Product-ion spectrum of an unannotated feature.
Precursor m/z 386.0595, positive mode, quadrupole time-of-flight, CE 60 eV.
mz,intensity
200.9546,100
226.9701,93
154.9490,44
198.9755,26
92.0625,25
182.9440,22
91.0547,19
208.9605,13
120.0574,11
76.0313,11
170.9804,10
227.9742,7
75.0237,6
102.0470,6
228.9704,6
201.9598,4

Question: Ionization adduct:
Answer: [M+H]+
Question: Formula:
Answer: C16H20BrNO5
Question: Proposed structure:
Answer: O=C(O)CC1(NCc2cc3c(cc2Br)OCCO3)CCOCC1
